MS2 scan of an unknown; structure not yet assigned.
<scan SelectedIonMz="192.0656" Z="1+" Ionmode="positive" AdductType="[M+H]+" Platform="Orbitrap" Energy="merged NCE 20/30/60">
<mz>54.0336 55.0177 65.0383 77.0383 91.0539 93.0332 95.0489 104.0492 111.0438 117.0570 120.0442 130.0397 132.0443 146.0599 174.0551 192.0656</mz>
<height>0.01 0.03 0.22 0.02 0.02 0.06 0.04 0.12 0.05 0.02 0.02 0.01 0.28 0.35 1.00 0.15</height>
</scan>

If [M+H]+ is correct, the neutral compound is 192.0656 - 1.0073 = 191.0583 Da.
Mass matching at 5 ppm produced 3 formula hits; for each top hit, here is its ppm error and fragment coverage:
C10H9NO3 +0.4 ppm, 99%
C8H11F2NS +1.6 ppm, 12%
C5H10ClN5O +4.9 ppm, 25%
C5H10ClN5O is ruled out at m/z 146.0599, a fragment that C10H9NO3 explains as C9H8NO+.
The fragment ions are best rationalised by C10H9NO3 (delta +0.4 ppm, RDBE 7).
Annotated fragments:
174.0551 C10H8NO2+, loss of water (H2O)
146.0599 C9H8NO+, loss of formic acid (or H2O + CO) (CH2O2)
132.0443 C8H6NO+, loss of acetic acid (C2H4O2)
104.0492 C7H6N+, loss of C3H4O3
Fragments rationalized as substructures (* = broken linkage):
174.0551 *C(=O)CCc1nc2ccccc2o1
146.0599 *CCc1nc2ccccc2o1
132.0443 *Cc1nc2ccccc2o1
Note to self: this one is O=C(O)CCc1nc2ccccc2o1, C10H9NO3.
